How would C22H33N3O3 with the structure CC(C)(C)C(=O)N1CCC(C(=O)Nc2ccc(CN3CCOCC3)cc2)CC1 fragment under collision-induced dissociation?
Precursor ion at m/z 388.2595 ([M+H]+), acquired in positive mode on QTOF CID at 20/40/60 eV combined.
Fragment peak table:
strong [above 30% of base peak]: 106.0658 301.1913
medium [5-30%]: 84.0810 112.0763 196.1335 388.2601
weak [below 5%]: 85.0644 168.1389
Collision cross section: 186.8
